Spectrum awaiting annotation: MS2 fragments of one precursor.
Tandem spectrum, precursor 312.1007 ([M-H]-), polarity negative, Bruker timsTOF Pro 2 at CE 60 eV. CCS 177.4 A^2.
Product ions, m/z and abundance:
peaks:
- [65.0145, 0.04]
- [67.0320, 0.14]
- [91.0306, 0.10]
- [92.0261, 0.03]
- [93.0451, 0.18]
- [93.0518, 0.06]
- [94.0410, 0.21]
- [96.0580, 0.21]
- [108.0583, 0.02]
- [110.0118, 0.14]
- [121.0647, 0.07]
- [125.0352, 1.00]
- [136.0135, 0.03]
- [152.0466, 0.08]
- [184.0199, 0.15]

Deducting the [M-H]- adduct from the precursor gives 312.1007 + 1.0073 = 313.1080 Da.
Formula: C13H19N3O4S, -5.3 ppm, RDBE 6 (one of 43 candidates at 10 ppm).
Proposed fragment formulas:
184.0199 C6H6N3O2S-, loss of C7H12O2
152.0466 C6H6N3O2-, loss of C7H12O2S
125.0352 C5H5N2O2-, loss of C8H13NO2S
96.0580 C4H6N3-, loss of C9H12O4S
94.0410 C4H4N3-, loss of C9H14O4S
93.0451 C5H5N2-, loss of C8H13NO4S
91.0306 C5H3N2-, loss of C8H15NO4S
Spectrum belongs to methyl 2-(pent-4-ene-1-sulfonamido)-5H,6H,7H-pyrrolo[1,2-a]imidazole-3-carboxylate (C13H19N3O4S); structure given as C=CCCCS(=O)(=O)Nc1nc2n(c1C(=O)OC)CCC2.
